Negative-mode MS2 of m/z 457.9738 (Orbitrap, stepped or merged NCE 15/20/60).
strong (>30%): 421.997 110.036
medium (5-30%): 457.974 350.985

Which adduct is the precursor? [M+Cl]-. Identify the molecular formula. C17H12Cl3N5O2. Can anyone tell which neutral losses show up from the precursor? ClH (hydrogen chloride) to 421.997. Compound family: Benzene and substituted derivatives / Benzophenones. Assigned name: Carboxyamidotriazole. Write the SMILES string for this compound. NC(=O)c1nnn(Cc2cc(Cl)c(C(=O)c3ccc(Cl)cc3)c(Cl)c2)c1N.
